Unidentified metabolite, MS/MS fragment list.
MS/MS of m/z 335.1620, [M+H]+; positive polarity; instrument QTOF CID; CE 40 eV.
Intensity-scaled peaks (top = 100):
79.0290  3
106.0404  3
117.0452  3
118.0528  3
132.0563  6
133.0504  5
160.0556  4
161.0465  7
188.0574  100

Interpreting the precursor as [M+H]+ gives M = 335.1620 - 1.0073, i.e. 334.1547 Da.
With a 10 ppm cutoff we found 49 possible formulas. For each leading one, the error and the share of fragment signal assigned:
C10H20ClFN10 +0.7 ppm, 87%
C18H18N6O +1.5 ppm, 93%
C15H19FN6O2 -1.9 ppm, 93%
C15H22N6OS -8.5 ppm, 93%
Result: C18H18N6O (+1.5 ppm, RDBE 13). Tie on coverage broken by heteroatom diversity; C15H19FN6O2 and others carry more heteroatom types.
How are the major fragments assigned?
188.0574 C8H6N5O+, loss of C10H13N
79.0290 C4H3N2+, loss of C14H16N4O
Substructures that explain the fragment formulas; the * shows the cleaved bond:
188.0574 *C(=O)Nc1cnn(-c2ncccn2)c1
79.0290 *c1ncccn1
Hence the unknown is CC1CN(C(=O)Nc2cnn(-c3ncccn3)c2)C1c1ccccc1, corresponding to C18H18N6O.
